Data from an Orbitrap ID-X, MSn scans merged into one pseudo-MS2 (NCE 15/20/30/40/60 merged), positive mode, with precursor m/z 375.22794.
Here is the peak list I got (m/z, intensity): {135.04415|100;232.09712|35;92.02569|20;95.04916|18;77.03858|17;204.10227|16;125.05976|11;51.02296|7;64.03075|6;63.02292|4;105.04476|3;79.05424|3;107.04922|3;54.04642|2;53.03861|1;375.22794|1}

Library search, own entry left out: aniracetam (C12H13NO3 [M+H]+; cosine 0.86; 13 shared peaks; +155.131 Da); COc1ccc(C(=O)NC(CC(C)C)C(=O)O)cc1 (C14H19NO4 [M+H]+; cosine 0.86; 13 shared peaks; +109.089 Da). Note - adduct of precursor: [M+H]+. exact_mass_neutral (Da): 374.2206. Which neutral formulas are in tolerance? C21H30N2O4 (+0.3 ppm), C11H28F2N8O4 (+1.4 ppm), C14H27F5N6 (-2.9 ppm), C15H31N6O3P (+3.0 ppm), C11H32Cl2N10 (+4.9 ppm); 25 CHNOPSFCl formulas within 5 ppm. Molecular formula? C21H30N2O4. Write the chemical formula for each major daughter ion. 232.09712 C13H14NO3+, 204.10227 C12H14NO2+, 135.04415 C8H7O2+, 125.05976 C7H9O2+, 95.04916 C6H7O+, 92.02569 C6H4O+, 77.03858 C6H5+, 51.02296 C4H3+. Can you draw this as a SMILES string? COc1ccc(C(=O)N2CCCC2C(=O)NCC2CCOC2C(C)C)cc1.
